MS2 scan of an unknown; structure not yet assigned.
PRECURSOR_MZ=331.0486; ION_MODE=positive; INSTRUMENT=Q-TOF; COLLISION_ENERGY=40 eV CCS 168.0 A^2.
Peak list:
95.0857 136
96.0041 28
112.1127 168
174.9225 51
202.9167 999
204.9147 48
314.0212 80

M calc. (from [M+H]+): 331.0486 - 1.0073 = 330.0413 Da
Allowing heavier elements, C13H19BrN2OS fits at +3.6 ppm (RDBE 5).
Identify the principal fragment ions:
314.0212 C13H17BrNOS+, loss of ammonia (H3N)
202.9167 C6H4BrOS+, loss of C7H16N2
174.9225 C5H4BrS+, loss of C8H16N2O
112.1127 C7H14N+, loss of C6H6BrNOS
95.0857 C7H11+, loss of C6H9BrN2OS
Observed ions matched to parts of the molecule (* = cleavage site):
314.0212 *C(C)C1CCCCN1C(=O)c1cc(C)sc1Br
202.9167 *C(=O)c1cc(C)sc1Br
174.9225 *c1cc(C)sc1Br
Answer: C13H19BrN2OS, Cc1cc(C(=O)N2CCCCC2C(C)N)c(Br)s1
